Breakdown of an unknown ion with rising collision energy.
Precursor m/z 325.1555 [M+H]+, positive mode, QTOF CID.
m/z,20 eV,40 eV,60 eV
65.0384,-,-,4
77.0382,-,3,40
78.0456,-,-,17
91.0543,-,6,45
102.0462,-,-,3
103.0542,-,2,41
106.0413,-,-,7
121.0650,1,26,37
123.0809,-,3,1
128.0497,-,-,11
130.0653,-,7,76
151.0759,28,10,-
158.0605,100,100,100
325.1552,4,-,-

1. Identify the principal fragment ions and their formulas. 158.0605 C10H8NO+; 151.0759 C9H11O2+; 130.0653 C9H8N+; 128.0497 C9H6N+; 121.0650 C8H9O+; 103.0542 C8H7+; 91.0543 C7H7+; 78.0456 C6H6+
2. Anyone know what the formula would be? C19H20N2O3
3. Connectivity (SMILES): COc1ccc(OC)c(CNC(=O)c2cn(C)c3ccccc23)c1
